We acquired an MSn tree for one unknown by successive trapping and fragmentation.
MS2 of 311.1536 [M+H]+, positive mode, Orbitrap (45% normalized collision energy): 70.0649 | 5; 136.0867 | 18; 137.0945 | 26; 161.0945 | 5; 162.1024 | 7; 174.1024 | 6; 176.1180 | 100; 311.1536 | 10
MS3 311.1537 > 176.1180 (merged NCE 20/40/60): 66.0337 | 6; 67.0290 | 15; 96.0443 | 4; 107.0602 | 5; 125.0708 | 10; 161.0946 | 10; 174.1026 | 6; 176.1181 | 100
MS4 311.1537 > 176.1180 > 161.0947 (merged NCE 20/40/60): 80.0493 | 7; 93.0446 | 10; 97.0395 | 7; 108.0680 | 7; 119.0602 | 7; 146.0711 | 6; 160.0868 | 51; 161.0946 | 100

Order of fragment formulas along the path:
C14H23N4O2S+ -(C4H9NO2S)-> C10H14N3+ -(CH3)-> C9H11N3+
Question: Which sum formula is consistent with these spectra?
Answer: C14H22N4O2S
Question: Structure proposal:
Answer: Cc1cc(C)nc(N2CCC(N(C)S(=O)(=O)C3CC3)C2)n1
